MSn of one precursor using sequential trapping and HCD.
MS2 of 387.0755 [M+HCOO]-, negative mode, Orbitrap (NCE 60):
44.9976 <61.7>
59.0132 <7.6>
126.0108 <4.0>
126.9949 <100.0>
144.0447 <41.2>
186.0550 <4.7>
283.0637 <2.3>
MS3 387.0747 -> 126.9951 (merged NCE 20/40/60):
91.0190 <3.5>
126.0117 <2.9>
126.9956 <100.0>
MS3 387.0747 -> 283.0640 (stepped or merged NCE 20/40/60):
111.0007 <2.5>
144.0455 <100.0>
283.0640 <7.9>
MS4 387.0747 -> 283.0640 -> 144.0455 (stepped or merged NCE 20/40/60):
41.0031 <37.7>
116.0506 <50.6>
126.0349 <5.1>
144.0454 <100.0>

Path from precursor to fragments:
C19H16ClN2O5- -(C13H12N2O4)-> C6H4ClO-
{"formula": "C18H15ClN2O3", "smiles": "Clc1ccc(OCC(=O)NCc2cncc(-c3ccco3)c2)cc1"}
